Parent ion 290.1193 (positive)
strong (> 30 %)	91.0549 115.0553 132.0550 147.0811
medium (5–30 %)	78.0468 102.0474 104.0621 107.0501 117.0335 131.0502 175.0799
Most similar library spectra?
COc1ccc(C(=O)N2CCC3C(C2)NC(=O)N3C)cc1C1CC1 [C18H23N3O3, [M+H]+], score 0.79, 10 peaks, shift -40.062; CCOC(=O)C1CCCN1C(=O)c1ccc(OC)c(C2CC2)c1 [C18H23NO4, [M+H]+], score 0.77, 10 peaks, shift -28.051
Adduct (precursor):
[M+H-NH3]+
Mass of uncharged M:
306.1380
Possible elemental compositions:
C16H19FN2O3 (+2.0 ppm), C13H23ClF4O (+4.0 ppm), C9H16F2N8O2 (+7.0 ppm); 33 CHNOPSFCl formulas within 10 ppm
From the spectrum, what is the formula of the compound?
C16H19FN2O3
Enter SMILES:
COc1ccc(C(=O)N2CC(F)CC2C(N)=O)cc1C1CC1
Which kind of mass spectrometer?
Bruker timsTOF Pro 2
Energy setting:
60 eV
Collision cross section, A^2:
174.5
